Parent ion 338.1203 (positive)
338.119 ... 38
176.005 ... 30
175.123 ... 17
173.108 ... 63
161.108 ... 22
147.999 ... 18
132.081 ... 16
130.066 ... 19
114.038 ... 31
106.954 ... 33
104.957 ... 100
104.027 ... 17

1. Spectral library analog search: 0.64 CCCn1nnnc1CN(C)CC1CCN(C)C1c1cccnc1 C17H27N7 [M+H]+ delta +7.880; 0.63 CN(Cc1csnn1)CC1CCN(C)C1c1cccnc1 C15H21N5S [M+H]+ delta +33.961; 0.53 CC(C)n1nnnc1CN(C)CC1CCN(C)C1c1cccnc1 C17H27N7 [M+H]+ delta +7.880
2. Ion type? [M+H]+
3. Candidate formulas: C15H20ClN5S (+0.7 ppm), C10H20FN7OS2 (-7.3 ppm), C10H22F2NO7P (+8.4 ppm); 62 CHNOPSFCl formulas within 10 ppm
4. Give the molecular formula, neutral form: C15H20ClN5S
5. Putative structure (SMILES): CN(Cc1nnsc1Cl)CC1CCN(C)C1c1cccnc1
6. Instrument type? Bruker timsTOF Pro 2
7. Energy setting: stepped 20/40/60 eV
8. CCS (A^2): 172.9
